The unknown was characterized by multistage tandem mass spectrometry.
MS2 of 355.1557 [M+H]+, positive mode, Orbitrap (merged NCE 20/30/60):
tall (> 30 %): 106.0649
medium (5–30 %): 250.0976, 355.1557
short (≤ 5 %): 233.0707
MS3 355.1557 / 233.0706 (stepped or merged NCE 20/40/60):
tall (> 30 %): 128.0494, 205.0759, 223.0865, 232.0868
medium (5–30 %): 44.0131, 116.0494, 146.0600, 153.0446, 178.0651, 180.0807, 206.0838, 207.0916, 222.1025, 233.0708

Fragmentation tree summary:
C22H19N4O+, minus C7H10N2 gives C15H9N2O+
FORMULA: C22H18N4O
SMILES: O=C(NCCc1ccncc1)c1cc(-c2ccccn2)nc2ccccc12
NAME: 2-(pyridin-2-yl)-N-[2-(pyridin-4-yl)ethyl]quinoline-4-carboxamide
